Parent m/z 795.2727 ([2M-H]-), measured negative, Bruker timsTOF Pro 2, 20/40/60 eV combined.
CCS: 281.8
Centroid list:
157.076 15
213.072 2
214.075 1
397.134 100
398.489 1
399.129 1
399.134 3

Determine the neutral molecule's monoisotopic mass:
398.1413
Report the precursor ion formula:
C40H43N8O6S2-
Which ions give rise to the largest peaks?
397.134 C20H21N4O3S-
How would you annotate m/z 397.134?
C20H21N4O3S-
Write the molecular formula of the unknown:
C20H22N4O3S
IHD?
12
Predicted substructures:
amide; sulfonamide; benzene ring; pyrazole
What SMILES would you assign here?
Cc1ccc(S(=O)(=O)N(C)C)cc1NC(=O)c1cnn(-c2ccccc2C)c1
